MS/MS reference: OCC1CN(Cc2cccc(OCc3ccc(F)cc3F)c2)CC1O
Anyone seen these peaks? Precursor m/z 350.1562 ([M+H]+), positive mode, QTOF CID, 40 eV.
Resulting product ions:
strong (>30%): 127.036 [C7H5F2+] 233.078 [C14H11F2O+]
medium (5-30%): 177.052 205.084 [C13H11F2+] 213.072 215.068 [C14H9F2+] 185.077 195.061 165.071
weak (<5%): 218.055 [C13H8F2O+] 183.061 190.059 [C12H8F2+] 203.068 [C13H9F2+] 116.071 [C5H10NO2+] 214.059 [C14H8F2+]
